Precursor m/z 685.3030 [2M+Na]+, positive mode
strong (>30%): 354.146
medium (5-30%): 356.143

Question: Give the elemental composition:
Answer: C14H25N3O4S
Question: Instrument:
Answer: Bruker timsTOF Pro 2
Question: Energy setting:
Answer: stepped 20/40/60 eV
Question: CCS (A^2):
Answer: 263.9
